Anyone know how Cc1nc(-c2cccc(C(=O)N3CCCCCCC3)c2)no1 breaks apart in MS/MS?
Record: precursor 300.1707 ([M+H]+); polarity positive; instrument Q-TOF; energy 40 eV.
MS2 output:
187.051	100	C10H7N2O2+
145.040	27	C8H5N2O+
117.045	20	C7H5N2+
159.056	15	C9H7N2O+
258.161	10	C15H20N3O+
119.061	6	C7H7N2+
90.034	4	C6H4N+
146.037	3
162.067	3
300.171	3	C17H22N3O2+
